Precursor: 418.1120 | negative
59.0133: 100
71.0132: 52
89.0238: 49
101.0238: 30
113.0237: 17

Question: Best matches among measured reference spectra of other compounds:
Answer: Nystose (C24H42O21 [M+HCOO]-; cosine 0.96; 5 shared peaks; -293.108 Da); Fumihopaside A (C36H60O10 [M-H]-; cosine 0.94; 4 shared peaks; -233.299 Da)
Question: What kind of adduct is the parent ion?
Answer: [M+Cl]-
Question: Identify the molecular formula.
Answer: C14H25NO11
Question: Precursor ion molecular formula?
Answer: C14H25ClNO11-
Question: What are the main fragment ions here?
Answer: 113.0237 C5H5O3-, 101.0238 C4H5O3-, 89.0238 C3H5O3-, 71.0132 C3H3O2-, 59.0133 C2H3O2-
Question: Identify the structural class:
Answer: Organooxygen compounds
Question: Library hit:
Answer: N-acetyllactosamine
Question: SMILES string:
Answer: CC(=O)NC1C(O)OC(CO)C(OC2OC(CO)C(O)C(O)C2O)C1O
Question: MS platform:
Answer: Orbitrap ID-X
Question: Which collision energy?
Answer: 60% (normalized)
